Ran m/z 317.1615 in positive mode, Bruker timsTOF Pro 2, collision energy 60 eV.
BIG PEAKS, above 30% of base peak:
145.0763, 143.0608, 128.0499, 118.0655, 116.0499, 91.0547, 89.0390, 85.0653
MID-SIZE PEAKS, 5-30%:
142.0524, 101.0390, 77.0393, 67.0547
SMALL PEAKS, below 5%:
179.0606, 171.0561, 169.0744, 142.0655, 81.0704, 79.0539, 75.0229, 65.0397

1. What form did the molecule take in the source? [M+H]+
2. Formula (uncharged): C16H20N4O3
3. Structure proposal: O=C(CC1CCCCO1)Nc1ccc(-n2cc(CO)nn2)cc1
